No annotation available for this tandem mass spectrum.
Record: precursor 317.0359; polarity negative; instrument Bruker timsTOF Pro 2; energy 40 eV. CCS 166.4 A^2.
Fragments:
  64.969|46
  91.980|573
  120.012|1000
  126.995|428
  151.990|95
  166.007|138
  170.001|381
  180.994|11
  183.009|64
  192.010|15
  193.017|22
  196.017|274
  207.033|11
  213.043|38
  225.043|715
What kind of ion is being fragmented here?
[M-H]-
Anyone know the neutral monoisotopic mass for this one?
318.0441
What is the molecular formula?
C12H15ClN2O4S
Which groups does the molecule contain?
amide, phenol, sulfonamide, benzene ring, aryl chloride
In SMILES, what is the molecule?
c1cc(O)c(C(=O)NCCN2CCCS2(=O)=O)cc1Cl
